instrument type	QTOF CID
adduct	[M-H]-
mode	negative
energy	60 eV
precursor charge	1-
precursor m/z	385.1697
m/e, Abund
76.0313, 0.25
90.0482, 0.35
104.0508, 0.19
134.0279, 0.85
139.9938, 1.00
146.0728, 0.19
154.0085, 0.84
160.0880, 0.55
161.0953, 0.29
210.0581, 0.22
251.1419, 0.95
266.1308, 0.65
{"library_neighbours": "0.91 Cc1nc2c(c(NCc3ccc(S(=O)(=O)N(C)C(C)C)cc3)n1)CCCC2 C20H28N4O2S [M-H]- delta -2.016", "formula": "C20H26N4O2S", "fragments": "210.0581 C10H12NO2S-, 160.0880 C9H10N3-, 134.0279 C4H8NO2S-, 90.0482 C7H6-, 76.0313 C6H4-", "smiles": "Cc1nc2c(c(NCc3ccc(S(=O)(=O)N4CCCC4)cc3)n1)CCCC2", "name": "2-methyl-N-{[4-(pyrrolidine-1-sulfonyl)phenyl]methyl}-5,6,7,8-tetrahydroquinazolin-4-amine"}
